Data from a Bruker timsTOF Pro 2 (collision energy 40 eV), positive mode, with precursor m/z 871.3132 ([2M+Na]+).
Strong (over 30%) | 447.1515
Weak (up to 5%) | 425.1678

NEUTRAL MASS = 424.1610
FORMULA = C21H23F3N2O4
